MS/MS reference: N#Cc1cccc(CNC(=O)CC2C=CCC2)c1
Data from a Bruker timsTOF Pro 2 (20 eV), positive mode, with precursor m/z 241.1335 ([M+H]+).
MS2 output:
241.134;1.00 [C15H17N2O+]|116.050;0.86 [C8H6N+]|83.086;0.44 [C6H11+]|199.123;0.14 [C13H15N2+]|159.056;0.06 [C9H7N2O+]
Ion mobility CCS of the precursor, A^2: 161.7
